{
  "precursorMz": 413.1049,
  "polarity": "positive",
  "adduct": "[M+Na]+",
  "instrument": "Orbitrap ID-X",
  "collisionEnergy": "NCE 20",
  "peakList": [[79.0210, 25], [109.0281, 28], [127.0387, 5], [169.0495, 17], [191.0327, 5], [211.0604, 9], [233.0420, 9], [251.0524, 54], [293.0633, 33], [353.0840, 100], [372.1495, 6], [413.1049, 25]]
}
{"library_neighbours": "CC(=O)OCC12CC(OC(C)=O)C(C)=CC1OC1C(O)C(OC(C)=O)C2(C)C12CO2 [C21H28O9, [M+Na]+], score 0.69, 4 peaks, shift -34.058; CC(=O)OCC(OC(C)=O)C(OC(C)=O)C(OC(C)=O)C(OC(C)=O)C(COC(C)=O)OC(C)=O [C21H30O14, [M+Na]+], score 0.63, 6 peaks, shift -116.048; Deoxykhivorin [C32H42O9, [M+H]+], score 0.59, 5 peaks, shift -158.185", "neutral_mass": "390.1162", "formula": "C16H22O11", "precursor_ion": "C16H22NaO11+", "fragments": "353.0840 C14H18NaO9+; 293.0633 C12H14NaO7+; 251.0524 C10H12NaO6+", "neutral_losses": "C2H4O2 (acetic acid) to 353.0840; C6H10O5 (an anhydrohexose) to 251.0524", "class": "Organic acids and derivatives > Carboxylic acids and derivatives", "smiles": "CC(=O)OCC1OC(OC(C)=O)C(OC(C)=O)C(OC(C)=O)C1OC(C)=O", "name": "beta-D-Glucose pentaacetate", "reported_from": "Wendlandia tinctoria"}
